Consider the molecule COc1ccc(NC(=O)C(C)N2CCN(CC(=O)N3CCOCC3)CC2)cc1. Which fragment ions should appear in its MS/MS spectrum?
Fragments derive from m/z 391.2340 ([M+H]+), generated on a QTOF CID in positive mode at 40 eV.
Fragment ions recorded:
strong (>30%): 240.1713 [C12H22N3O2+] 125.1079 [C7H13N2+]
medium (5-30%): 112.1000 [C6H12N2+] 98.0843 [C5H10N2+] 276.1718 [C15H22N3O2+] 211.1326 97.0767 [C5H9N2+]
weak (<5%): 100.0762 [C5H10NO+] 202.0872 [C12H12NO2+] 111.0923 [C6H11N2+] 171.1136 [C8H15N2O2+] 82.0657 [C5H8N+] 153.1029 [C8H13N2O+]
CCS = 202.2
